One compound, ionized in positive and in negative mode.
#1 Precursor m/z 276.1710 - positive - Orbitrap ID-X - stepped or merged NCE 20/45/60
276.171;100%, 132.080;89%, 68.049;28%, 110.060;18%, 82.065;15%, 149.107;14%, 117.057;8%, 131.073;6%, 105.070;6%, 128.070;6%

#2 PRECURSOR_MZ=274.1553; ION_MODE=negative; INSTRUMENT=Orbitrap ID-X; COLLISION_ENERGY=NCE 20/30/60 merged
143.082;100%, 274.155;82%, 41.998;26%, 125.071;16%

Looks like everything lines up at 275.1637 from 276.1710 as [M+H]+, 275.1626 from 274.1553 as [M-H]- neutral.
formula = C15H21N3O2
fragments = from the [M-H]- precursor, 143.082 C6H11N2O2-, 125.071 C6H9N2O-, 41.998 CNO-
smiles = O=C(CC1CNCC1O)NCc1cncc2c1CCC2
